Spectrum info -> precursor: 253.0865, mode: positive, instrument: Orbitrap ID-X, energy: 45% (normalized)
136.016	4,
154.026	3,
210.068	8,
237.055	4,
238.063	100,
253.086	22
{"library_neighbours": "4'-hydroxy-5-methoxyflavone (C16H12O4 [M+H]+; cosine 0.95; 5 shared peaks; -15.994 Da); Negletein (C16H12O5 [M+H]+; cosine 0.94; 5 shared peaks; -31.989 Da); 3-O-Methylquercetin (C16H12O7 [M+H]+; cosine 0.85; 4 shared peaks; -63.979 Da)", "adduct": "[M+H]+", "formula": "C16H12O3", "fragments": "238.063 C15H10O3+; 237.055 C15H9O3+; 210.068 C14H10O2+", "class": "O-methylated flavonoids", "name": "5-Methoxyflavone", "smiles": "COc1cccc2oc(-c3ccccc3)cc(=O)c12"}
